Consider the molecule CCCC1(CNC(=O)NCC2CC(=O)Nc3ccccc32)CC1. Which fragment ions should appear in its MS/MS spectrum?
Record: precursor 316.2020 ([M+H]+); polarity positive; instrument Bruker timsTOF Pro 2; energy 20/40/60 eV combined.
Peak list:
114.128 45 C7H16N+
118.066 82 C8H8N+
132.081 34 C9H10N+
160.076 100 C10H10NO+
177.103 58 C10H13N2O+
203.082 42 C11H11N2O2+
220.109 22 C11H14N3O2+
316.203 37 C18H26N3O2+
CCS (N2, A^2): 177.1
